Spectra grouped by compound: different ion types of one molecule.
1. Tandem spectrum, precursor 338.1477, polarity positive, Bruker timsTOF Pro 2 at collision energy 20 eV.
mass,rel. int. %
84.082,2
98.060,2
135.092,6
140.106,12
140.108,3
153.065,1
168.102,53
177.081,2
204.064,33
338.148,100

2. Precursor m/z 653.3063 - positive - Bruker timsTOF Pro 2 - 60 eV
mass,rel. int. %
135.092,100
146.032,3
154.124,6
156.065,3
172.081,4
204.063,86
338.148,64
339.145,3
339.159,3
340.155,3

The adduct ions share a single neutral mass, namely 315.1585 from 338.1477 as [M+Na]+; 315.1585 from 653.3063 as [2M+Na]+.
Proposed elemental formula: C17H21N3O3
Which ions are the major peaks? from the [2M+Na]+ precursor, 338.148 C17H21N3NaO3+, 204.063 C9H11NNaO3+, 135.092 C8H11N2+
Suggested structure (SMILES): O(C)c1ccc(OCC(=O)NC2CCCc3c2cnn3C)cc1
Any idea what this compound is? 2-(4-methoxyphenoxy)-N-(1-methyl-4,5,6,7-tetrahydro-1H-indazol-4-yl)acetamide
